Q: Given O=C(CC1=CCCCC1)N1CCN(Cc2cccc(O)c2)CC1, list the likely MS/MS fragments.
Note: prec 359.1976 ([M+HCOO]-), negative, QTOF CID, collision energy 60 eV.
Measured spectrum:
strong (>30%): 106.0425 [C7H6O-]
medium (5-30%): 121.0654 [C8H9O-] 191.1196 [C11H15N2O-] 314.1980 [C19H26N2O2-]
CCS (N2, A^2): 262.2
